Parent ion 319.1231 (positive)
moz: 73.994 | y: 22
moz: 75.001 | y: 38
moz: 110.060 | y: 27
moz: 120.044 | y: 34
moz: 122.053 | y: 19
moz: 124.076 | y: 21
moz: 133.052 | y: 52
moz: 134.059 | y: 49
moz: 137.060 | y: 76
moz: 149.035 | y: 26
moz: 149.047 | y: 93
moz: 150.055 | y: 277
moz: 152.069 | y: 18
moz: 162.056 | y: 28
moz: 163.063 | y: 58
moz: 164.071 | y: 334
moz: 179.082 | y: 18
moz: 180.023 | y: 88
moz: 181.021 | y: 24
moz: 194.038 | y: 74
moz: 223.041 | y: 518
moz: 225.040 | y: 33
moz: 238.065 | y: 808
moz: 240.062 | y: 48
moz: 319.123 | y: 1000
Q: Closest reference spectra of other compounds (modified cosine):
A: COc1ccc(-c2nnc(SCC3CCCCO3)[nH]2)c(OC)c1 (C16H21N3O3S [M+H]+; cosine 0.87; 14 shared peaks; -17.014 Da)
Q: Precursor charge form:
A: [M+H]+
Q: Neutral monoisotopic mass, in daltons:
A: 318.1150
Q: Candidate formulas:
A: C23H14N2 (+0.4 ppm), C12H25ClFO4P (-1.5 ppm), C15H18N4O2S (+2.4 ppm); 59 CHNOPSFCl formulas within 10 ppm
Q: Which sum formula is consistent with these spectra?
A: C15H18N4O2S
Q: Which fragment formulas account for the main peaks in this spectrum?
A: 238.065 C10H12N3O2S+; 223.041 C9H9N3O2S+; 137.060 C8H9O2+
Q: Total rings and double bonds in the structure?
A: 9
Q: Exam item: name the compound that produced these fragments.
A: 4-{[5-(2,4-dimethoxyphenyl)-4H-1,2,4-triazol-3-yl]sulfanyl}pentanenitrile
Q: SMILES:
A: COc1ccc(-c2nnc(SC(C)CCC#N)[nH]2)c(OC)c1
Q: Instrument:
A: Bruker timsTOF Pro 2
Q: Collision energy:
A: 20/40/60 eV combined
Q: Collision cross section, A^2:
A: 173.5
